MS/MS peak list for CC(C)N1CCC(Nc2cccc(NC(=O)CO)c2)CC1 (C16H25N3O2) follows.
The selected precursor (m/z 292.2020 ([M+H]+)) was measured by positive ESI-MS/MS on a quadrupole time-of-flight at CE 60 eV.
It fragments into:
**>30%** 84.081 [C5H10N+] / 126.128 [C8H16N+]
**5-30%** 67.055 [C5H7+] / 68.049 [C4H6N+] / 72.081 [C4H10N+] / 82.066 [C5H8N+]
**<5%** 65.040 [C5H5+] / 67.043 [C4H5N+] / 104.049 [C7H6N+] / 106.064 [C7H8N+] / 109.076 [C6H9N2+] / 127.037
Ion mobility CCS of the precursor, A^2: 167.8
